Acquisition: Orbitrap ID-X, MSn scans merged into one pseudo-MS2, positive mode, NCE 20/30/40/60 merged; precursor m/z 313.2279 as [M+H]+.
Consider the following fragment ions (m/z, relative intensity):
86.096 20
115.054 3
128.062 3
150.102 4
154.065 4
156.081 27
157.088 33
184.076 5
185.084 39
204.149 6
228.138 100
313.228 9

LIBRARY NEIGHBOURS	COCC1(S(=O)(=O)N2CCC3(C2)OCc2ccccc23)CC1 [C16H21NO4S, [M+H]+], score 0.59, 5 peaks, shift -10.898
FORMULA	C20H28N2O
FRAGMENTS	228.138 C15H18NO+, 185.084 C12H11NO+, 184.076 C12H10NO+, 157.088 C11H11N+, 156.081 C11H10N+, 154.065 C11H8N+, 86.096 C5H12N+
GROUPS	tertiary amine; benzene ring; pyridine; piperidine
SMILES	CCCCc1ccc2[nH]c(C)c(CN3CCCCC3)c(=O)c2c1
